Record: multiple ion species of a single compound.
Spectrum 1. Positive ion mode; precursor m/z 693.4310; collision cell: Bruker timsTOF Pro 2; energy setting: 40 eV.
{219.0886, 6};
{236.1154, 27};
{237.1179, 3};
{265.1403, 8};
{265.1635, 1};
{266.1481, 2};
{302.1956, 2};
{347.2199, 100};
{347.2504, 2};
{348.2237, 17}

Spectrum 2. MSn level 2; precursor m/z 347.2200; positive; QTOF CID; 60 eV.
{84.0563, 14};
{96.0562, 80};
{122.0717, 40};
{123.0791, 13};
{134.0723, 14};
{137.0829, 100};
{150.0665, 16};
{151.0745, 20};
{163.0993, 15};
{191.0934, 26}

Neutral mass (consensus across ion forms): 346.2119 from 693.4310 as [2M+H]+, 346.2127 from 347.2200 as [M+H]+
Which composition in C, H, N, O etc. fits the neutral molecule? C17H26N6O2. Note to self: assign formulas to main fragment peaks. from the [2M+H]+ precursor, 347.2199 C17H27N6O2+; 265.1403 C11H17N6O2+; 236.1154 C10H14N5O2+; 219.0886 C10H11N4O2+. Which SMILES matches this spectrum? Cc1nnc2n1CC(C(N)=O)N(C(=O)C1CN(C3CCCCC3)C1)C2.
